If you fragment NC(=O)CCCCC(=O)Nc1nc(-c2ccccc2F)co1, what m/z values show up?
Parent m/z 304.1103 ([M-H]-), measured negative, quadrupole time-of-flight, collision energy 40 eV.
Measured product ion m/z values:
Big peaks (30-100%):
157.040 [C9H5N2O-] 177.047 [C9H6FN2O-]
Mid-size peaks (5-30%):
95.030 [C6H4F-] 134.041 [C8H5FN-] 149.053 [C8H6FN2-] 156.032 [C9H4N2O-] 176.037 [C9H6NO3-]
Small peaks (0-5%):
83.051 [C5H7O-] 134.046
